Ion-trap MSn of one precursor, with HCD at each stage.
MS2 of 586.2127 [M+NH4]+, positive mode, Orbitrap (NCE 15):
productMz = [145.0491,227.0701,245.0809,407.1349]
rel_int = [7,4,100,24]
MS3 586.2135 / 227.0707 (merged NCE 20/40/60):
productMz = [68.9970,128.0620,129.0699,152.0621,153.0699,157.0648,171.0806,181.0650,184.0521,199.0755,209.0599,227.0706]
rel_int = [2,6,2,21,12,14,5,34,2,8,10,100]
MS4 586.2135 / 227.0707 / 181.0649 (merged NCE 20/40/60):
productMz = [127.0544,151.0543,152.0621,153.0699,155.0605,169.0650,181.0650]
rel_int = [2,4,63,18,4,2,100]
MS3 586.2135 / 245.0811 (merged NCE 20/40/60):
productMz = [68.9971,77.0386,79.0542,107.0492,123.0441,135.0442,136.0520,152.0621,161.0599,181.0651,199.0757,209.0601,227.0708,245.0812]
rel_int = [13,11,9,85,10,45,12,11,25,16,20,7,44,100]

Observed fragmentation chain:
C26H36NO14+, minus C12H25NO11 gives C14H11O3+, minus CH2O2 gives C13H9O+
C26H36NO14+, minus C12H23NO10 gives C14H13O4+
FORMULA: C26H32O14
SMILES: OCC1OC(Oc2cc(O)cc(C=Cc3ccc(OC4OC(CO)C(O)C(O)C4O)cc3O)c2)C(O)C(O)C1O
NAME: Mulberroside A
MAIN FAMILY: Moraceae
